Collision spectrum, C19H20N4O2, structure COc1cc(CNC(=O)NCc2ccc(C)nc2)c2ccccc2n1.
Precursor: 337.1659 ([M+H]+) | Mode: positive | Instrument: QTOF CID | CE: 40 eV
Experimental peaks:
- high (30-100%): 149.0717 [C8H9N2O+]; 163.0870 [C9H11N2O+]; 215.0820 [C12H11N2O2+]
- mid (5-30%): 106.0653 [C7H8N+]; 121.0896; 137.1081; 183.0547 [C11H7N2O+]
- low (0-5%): 107.0738 [C7H9N+]; 160.0763 [C10H10NO+]; 187.0880 [C11H11N2O+]
